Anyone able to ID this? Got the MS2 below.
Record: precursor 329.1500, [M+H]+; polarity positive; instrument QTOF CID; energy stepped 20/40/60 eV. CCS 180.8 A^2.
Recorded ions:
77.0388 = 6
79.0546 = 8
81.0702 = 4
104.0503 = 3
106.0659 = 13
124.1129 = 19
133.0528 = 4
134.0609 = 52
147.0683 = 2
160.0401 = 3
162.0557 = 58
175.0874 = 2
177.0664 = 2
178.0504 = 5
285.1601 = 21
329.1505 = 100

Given [M+H]+, one obtains M = 329.1500 - 1.0073 = 328.1427 Da.
A 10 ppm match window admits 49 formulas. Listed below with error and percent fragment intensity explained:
C11H20N8O2S -0.8 ppm, 100%
C18H20N2O4 +1.3 ppm, 100%
C15H21FN2O5 -2.2 ppm, 99%
C12H21N6O3P +4.4 ppm, 100%
C11H17FN8O3 +6.0 ppm, 100%
Equal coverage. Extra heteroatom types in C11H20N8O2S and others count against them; C18H20N2O4 stands (+1.3 ppm, RDBE 10).
Breaking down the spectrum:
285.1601 C17H21N2O2+, loss of carbon dioxide (CO2)
162.0557 C9H8NO2+, loss of C9H13NO2
134.0609 C8H8NO+, loss of C10H13NO3
133.0528 C8H7NO+, loss of C10H14NO3
124.1129 C8H14N+, loss of C10H7NO4
106.0659 C7H8N+, loss of C11H13NO4
81.0702 C6H9+, loss of C12H12N2O4
79.0546 C6H7+, loss of C12H14N2O4
77.0388 C6H5+, loss of C12H16N2O4
Which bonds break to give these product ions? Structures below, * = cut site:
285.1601 *C1CC2CCCCC2N1C(=O)c1cc2nc(C)ccc2o1
162.0557 *C(=O)c1cc2nc(C)ccc2o1
134.0609 *c1cc2nc(C)ccc2o1
133.0528 *c1cc2nc(C)ccc2o1
Match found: C18H20N2O4 / Cc1ccc2oc(C(=O)N3C(C(=O)O)CC4CCCCC43)cc2n1
